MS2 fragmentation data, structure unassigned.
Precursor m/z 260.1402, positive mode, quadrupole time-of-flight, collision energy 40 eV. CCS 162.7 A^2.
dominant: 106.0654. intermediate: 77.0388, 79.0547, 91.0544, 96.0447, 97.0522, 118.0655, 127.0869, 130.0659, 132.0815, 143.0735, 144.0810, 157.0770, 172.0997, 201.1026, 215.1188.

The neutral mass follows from [M+H]+ as 260.1402 - 1.0073 = 259.1329 Da.
Entry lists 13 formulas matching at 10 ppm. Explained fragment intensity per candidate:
C11H18FN3O3 -1.1 ppm, 78%
C14H17N3O2 +3.3 ppm, 100%
C7H14FN9O +9.2 ppm, 94%
Chosen: C14H17N3O2. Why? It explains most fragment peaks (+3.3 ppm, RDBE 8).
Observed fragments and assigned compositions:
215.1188 C13H15N2O+, loss of formamide (or NH3 + CO) (CH3NO)
132.0815 C9H10N+, loss of C5H8N2O2
127.0869 C6H11N2O+, loss of C8H7NO
118.0655 C8H8N+, loss of C6H10N2O2
106.0654 C7H8N+, loss of C7H10N2O2
97.0522 C5H7NO+, loss of C9H11N2O
96.0447 C5H6NO+, loss of C9H12N2O
91.0544 C7H7+, loss of C7H11N3O2; benzyl/tropylium
79.0547 C6H7+, loss of C8H11N3O2
Assign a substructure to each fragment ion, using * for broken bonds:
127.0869 *N(C)Cc1cc(C)on1
106.0654 *C(N)c1ccccc1
97.0522 *Cc1cc(C)on1
96.0447 *Cc1cc(C)on1
Compound: Cc1cc(CN(C)C(=O)C(N)c2ccccc2)no1; Formula: C14H17N3O2
